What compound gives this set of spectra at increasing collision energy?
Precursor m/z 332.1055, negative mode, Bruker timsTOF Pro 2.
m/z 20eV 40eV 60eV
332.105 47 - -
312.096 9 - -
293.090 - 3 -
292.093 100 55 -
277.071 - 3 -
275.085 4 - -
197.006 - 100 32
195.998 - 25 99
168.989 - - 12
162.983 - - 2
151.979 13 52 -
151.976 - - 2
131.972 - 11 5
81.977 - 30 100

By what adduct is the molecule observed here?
[M-H]-
Q: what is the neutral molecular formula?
C14H18F3N3OS
Molecular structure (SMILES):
CN(Cc1nc(C(F)(F)F)cs1)C(=O)NCC1CC=CCC1
What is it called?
1-[(cyclohex-3-en-1-yl)methyl]-3-methyl-3-{[4-(trifluoromethyl)-1,3-thiazol-2-yl]methyl}urea
